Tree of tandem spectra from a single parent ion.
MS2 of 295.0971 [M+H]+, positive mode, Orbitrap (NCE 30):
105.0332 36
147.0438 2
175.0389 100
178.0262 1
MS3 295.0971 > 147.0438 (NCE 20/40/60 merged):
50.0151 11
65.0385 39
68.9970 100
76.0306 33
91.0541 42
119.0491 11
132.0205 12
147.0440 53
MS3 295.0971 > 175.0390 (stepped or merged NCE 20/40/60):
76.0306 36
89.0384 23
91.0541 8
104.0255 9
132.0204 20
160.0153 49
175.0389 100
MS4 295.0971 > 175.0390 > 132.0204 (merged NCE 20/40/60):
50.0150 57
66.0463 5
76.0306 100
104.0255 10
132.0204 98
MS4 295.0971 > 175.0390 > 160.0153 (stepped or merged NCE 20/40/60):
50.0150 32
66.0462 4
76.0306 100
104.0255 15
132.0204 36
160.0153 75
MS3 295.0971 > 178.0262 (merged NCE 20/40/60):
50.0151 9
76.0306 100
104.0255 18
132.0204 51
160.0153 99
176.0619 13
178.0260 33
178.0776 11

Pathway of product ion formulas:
C18H15O4+ -(C9H8O2)-> C9H7O2+
C18H15O4+ -(C8H8O)-> C10H7O3+ -(C2H3O)-> C8H4O2+
C18H15O4+ -(C8H8O)-> C10H7O3+ -(CH3)-> C9H4O3+
Anyone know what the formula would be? C18H14O4. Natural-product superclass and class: Shikimates and Phenylpropanoids / Flavonoids / Chalcones. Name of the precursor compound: Pongamol. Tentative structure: COc1c(C(=O)CC(=O)c2ccccc2)ccc2occc12.
